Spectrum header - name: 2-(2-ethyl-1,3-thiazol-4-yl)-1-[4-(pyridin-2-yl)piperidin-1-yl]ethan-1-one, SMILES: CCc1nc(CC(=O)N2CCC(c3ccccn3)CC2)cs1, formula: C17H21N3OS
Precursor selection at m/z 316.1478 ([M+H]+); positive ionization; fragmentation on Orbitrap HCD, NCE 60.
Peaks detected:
126.037; 100 | 146.096; 91 | 70.995; 64 | 154.032; 34 | 163.123; 18 | 161.107; 17 | 144.048; 10 | 131.073; 8 | 44.979; 8 | 117.057; 6 | 118.065; 6 | 56.049; 3
